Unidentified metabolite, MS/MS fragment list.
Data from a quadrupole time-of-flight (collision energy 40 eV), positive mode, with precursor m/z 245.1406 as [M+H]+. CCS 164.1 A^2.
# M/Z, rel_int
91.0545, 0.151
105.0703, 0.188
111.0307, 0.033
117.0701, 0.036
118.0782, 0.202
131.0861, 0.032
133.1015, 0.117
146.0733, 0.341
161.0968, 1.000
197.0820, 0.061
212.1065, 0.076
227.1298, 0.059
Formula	C13H16N4O
Smiles	CC(C)(C)c1ccc(C(=O)Nc2nnc[nH]2)cc1
